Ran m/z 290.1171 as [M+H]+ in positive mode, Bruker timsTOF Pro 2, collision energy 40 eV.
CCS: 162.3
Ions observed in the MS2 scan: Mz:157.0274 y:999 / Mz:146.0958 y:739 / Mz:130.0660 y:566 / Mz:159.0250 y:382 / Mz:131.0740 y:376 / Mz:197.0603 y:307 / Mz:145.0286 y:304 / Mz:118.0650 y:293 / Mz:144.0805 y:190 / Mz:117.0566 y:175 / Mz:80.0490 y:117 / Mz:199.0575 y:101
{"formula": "C14H16ClN5", "groups": "pyridine, pyrrolidine, pyrimidine, aryl chloride", "smiles": "Nc1ncnc(N2CCC(Cc3ccncc3)C2)c1Cl"}
